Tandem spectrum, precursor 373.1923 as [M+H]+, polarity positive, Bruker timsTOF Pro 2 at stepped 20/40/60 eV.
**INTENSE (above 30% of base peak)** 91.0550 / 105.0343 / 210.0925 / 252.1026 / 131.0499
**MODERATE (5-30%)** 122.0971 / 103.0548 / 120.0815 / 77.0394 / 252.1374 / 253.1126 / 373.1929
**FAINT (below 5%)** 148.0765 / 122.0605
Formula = C24H24N2O2
Smiles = c1cccc(CN(C)C(=O)CC(NC(=O)c2ccccc2)c2ccccc2)c1
